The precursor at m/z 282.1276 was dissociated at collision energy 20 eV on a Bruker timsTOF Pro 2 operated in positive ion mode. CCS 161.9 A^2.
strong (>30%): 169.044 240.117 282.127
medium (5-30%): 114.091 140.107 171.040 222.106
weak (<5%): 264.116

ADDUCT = [M+H]+
CANDIDATE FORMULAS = C13H19N3O2S (+1.9 ppm), C12H21ClFNO3 (+3.3 ppm), C11H21FNO4P (+3.9 ppm), C10H17F6NO (-3.9 ppm); 20 CHNOPSFCl formulas within 10 ppm
FORMULA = C13H19N3O2S
PRECURSOR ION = C13H20N3O2S+
FRAGMENTS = 240.117 C11H18N3OS+, 222.106 C11H16N3S+, 169.044 C7H9N2OS+, 140.107 C8H14NO+, 114.091 C6H12NO+
RDBE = 6
SMILES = c1(C(=O)N2CCN(C(C)=O)CC2(C)C)csc(C)n1
